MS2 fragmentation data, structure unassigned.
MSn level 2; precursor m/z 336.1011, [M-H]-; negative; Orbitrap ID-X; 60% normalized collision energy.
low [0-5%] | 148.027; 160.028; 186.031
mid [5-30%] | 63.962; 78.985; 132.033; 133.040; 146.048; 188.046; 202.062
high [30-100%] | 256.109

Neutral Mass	337.1096
Precursor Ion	C15H18N3O4S-
Fragments	256.109 C14H14N3O2-, 202.062 C10H8N3O2-, 188.046 C9H6N3O2-, 133.040 C7H5N2O-, 132.033 C7H4N2O-, 78.985 CH3O2S-, 63.962 O2S-
Formula	C15H19N3O4S
Rdbe	8
Groups	amide; benzene ring; imidazole
Smiles	CS(=O)(=O)C1CCCN(C(=O)c2ccc3[nH]c(=O)[nH]c3c2)CC1
